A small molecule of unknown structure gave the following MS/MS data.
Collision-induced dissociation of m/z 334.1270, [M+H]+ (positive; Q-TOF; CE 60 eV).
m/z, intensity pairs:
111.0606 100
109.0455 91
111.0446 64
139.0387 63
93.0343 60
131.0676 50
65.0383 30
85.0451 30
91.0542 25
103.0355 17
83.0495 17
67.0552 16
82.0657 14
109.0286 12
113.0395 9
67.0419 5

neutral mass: 333.1188
formula: C15H18F3NO4
smiles: FC(F)(F)C1CCCC(C(=O)NCc2cc(C)c(C(=O)O)o2)C1
